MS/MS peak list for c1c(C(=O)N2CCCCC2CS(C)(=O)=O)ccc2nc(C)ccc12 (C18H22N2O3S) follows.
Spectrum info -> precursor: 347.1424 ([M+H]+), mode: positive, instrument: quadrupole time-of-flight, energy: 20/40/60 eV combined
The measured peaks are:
142.066 : 3 C10H8N+ / 143.074 : 6 C10H9N+ / 156.082 : 7 / 157.090 : 57 / 170.078 : 15 / 184.113 : 5 / 239.155 : 6 C16H19N2+ / 267.150 : 7 C17H19N2O+ / 347.144 : 100 C18H23N2O3S+
CCS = 183.4
